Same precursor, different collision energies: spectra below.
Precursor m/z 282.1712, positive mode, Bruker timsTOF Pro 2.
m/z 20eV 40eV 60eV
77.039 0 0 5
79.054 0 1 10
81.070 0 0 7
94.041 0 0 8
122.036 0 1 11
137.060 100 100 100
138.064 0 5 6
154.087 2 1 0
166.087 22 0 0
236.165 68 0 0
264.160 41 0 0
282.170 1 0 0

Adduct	[M+H]+
Formula	C15H23NO4
Smiles	CCc1cc(C)c(C(=O)NCC(CC)(CC)C(=O)O)o1
